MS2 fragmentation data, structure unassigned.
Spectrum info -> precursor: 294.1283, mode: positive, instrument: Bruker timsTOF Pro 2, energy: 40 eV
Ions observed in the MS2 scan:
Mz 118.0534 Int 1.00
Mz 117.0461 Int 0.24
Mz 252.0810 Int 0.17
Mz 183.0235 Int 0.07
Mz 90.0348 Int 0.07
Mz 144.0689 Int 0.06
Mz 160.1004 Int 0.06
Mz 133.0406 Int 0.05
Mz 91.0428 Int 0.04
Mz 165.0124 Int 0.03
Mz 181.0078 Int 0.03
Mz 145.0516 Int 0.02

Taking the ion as [M+H]+, the neutral mass is 294.1283 - 1.0073 = 293.1210 Da.
Of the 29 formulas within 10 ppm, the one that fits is C14H19N3O2S (+4.2 ppm, RDBE 7).
Assigned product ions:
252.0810 C11H14N3O2S+, loss of propene (C3H6)
183.0235 C7H7N2O2S+, loss of C7H13N
165.0124 C7H5N2OS+, loss of C7H15NO
160.1004 C10H12N2+, loss of C4H8NO2S
144.0689 C9H8N2+, loss of C5H12NO2S
118.0534 C7H6N2+, loss of C7H14NO2S
117.0461 C7H5N2+, loss of C7H15NO2S
Assigned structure CC(C)n1ncc2cc(S(=O)(=O)NC3(C)CC3)ccc21; molecular formula C14H19N3O2S.
